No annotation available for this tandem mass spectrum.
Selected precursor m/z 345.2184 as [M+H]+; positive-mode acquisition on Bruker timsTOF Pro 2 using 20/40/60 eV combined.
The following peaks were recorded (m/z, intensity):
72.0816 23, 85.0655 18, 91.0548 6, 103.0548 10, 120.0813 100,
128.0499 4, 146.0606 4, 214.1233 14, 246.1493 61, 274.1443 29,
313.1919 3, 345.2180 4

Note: [M+H]+ assumed; M = 345.2184 - 1.0073 = 344.2111 Da.
Formula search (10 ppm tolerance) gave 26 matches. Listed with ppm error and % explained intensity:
C20H28N2O3 +3.3 ppm, 85%
C18H30F2N2S +3.9 ppm, 53%
C15H29ClN6O +5.8 ppm, 73%
C14H29N6O2P +6.3 ppm, 76%
C13H25FN8O2 +7.8 ppm, 70%
Preferred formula C20H28N2O3 -- +3.3 ppm, RDBE 8, strongest fragment support.
Proposed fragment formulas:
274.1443 C16H20NO3+, loss of pyrrolidine (C4H9N)
246.1493 C15H20NO2+, loss of C5H9NO
120.0813 C8H10N+, loss of C12H19NO3; phenylalanine immonium
85.0655 C5H9O+, loss of C15H20N2O2
72.0816 C4H10N+, loss of C16H19NO3
With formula C20H28N2O3, the structure that explains the spectrum is COC1(CC(=O)NC(Cc2ccccc2)C(=O)N2CCCC2)CCC1.
